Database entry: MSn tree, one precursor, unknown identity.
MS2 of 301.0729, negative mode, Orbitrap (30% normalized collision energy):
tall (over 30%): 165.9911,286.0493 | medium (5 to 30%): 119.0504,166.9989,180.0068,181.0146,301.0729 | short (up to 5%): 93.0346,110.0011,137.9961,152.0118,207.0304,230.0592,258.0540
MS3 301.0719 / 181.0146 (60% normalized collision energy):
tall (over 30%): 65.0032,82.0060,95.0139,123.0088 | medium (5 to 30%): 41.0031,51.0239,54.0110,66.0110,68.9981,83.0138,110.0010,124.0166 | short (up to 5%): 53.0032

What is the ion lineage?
C16H13O6-, minus C8H8O gives C8H5O5-
How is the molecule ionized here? [M-H]-
Which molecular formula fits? C16H14O6
Origin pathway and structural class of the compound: Shikimates and Phenylpropanoids > Flavonoids > Flavanones
Q: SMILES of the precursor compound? c12cc(O)c(OC)c(O)c1C(=O)CC(c1ccc(O)cc1)O2
Putative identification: 6-Methoxynaringenin
Producer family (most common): Asteraceae
